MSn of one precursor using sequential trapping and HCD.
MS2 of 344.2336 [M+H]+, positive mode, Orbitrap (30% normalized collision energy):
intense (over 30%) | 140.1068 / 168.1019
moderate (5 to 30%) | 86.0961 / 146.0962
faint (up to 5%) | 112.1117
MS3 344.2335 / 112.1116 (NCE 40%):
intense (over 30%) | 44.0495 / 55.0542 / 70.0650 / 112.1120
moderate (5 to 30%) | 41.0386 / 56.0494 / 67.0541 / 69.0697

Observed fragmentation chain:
C20H30N3O2+, minus C13H16N2O2 gives C7H14N+
formula: C20H29N3O2
smiles: O=C1CCCCCCN1CC(=O)N1CCCCCC1c1ccncc1
